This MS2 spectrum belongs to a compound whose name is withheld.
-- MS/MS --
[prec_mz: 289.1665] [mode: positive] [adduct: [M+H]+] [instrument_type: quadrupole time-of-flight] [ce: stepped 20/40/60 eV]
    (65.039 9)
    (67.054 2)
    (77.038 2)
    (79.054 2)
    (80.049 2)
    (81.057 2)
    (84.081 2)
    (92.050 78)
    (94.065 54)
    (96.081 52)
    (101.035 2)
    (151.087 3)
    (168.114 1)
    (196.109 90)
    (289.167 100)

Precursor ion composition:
C15H21N4O2+
Which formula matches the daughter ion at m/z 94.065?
C6H8N+
What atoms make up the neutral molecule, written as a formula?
C15H20N4O2
Which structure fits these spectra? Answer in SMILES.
c1ccc(CN2CCCC(CN3C(=O)CNC3=O)C2)cn1
